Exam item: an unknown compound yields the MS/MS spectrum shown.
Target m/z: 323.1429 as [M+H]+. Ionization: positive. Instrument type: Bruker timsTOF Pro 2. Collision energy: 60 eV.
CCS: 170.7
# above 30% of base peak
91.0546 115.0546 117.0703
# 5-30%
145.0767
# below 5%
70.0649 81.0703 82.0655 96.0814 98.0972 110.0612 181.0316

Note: [M+H]+ assumed; M = 323.1429 - 1.0073 = 322.1356 Da.
There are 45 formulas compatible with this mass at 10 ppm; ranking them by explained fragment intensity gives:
C14H16F2N6O +0.8 ppm, 100%
C16H22N2O3S +1.6 ppm, 100%
C14H19FN6S -6.1 ppm, 100%
C16H19FN2O4 +8.5 ppm, 100%
Fragments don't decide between C16H22N2O3S and C14H16F2N6O here. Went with C16H22N2O3S (+1.6 ppm, RDBE 7).
Annotated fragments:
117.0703 C9H9+, loss of C7H14N2O3S
115.0546 C9H7+, loss of C7H16N2O3S
98.0972 C6H12N+, loss of C10H11NO3S
91.0546 C7H7+, loss of C9H16N2O3S; benzyl/tropylium
82.0655 C5H8N+, loss of C11H15NO3S
Explained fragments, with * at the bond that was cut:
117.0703 *c1ccc2c(c1)CCC2
115.0546 *c1ccc2c(c1)CCC2
98.0972 *C1CCC(C)N(*)C1
What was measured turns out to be CC1CCC(C(N)=O)CN1S(=O)(=O)c1ccc2c(c1)CCC2, i.e. C16H22N2O3S.
